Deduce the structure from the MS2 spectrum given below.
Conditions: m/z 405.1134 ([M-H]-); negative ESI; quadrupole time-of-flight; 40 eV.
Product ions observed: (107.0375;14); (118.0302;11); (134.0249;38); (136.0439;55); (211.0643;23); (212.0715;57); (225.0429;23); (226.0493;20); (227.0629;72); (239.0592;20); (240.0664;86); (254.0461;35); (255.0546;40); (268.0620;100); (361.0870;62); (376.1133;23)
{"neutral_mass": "406.1199", "precursor_ion": "C19H21N2O6S-", "fragments": "361.0870 C17H17N2O5S-; 268.0620 C15H10NO4-; 240.0664 C14H10NO3-; 212.0715 C13H10NO2-; 136.0439 C4H10NO2S-", "formula": "C19H22N2O6S", "rdbe": "10", "groups": "amide, methoxy, sulfonamide, benzene ring", "smiles": "CCN(CC)S(=O)(=O)c1cc(C(=O)Nc2ccc3c(c2)OCO3)ccc1OC"}
